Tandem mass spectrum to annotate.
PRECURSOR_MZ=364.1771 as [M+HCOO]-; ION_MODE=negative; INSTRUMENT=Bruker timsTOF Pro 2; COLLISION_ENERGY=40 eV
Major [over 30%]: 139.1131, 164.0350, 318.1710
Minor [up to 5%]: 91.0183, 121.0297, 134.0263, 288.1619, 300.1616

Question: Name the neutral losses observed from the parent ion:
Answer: CH2O2 (formic acid from the adduct) to 318.1710
Question: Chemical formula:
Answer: C18H25NO4
Question: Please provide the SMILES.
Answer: O=C(NCC(CO)CC1CCCCC1)c1ccc2c(c1)OCO2
